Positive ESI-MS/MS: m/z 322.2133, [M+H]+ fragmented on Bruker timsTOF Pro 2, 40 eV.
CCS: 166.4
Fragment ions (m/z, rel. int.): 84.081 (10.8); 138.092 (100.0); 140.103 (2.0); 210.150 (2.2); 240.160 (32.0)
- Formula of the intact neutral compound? C17H27N3O3
- What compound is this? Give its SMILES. Cc1nccn1CC1CCCN1C(=O)CCOC1CCOCC1
